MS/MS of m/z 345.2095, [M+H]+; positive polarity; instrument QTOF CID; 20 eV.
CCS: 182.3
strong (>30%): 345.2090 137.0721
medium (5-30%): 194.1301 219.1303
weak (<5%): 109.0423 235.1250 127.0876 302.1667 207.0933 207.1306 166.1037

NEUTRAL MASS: 344.2012
FORMULA: C19H25FN4O
SMILES: CCn1ncc(C(=O)N2CCCN(Cc3ccc(F)cc3)CC2)c1C
